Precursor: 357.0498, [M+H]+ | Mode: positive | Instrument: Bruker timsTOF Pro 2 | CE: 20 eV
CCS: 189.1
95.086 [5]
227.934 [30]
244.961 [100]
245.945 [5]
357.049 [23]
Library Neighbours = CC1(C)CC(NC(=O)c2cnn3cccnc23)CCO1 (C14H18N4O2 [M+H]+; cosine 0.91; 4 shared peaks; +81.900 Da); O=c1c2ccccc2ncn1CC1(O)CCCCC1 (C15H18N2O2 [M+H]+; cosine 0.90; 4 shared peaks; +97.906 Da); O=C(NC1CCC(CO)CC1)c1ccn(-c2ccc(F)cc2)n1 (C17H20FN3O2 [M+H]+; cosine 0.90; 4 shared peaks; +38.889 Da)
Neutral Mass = 356.0420
Formula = C15H17ClN2O2S2
Smiles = O=C(NC1CCC(CO)CC1)c1csc(-c2ccc(Cl)s2)n1
